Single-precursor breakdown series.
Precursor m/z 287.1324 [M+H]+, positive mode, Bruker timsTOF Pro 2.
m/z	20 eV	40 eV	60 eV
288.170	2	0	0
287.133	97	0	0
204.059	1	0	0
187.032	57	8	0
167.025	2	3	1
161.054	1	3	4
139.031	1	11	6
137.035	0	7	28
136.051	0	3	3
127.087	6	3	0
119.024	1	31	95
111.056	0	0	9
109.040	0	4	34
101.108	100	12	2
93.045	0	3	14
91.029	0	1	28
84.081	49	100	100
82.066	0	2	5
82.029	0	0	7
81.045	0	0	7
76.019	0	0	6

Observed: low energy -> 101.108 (C5H13N2+) base peak; high energy -> 84.081 (C5H10N+) base peak.
1. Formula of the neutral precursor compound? C12H16F2N4O2
2. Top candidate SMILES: O=C(Nc1ccc(OC(F)F)nc1)NC1CCNCC1
3. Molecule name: 3-[6-(difluoromethoxy)pyridin-3-yl]-1-(piperidin-4-yl)urea
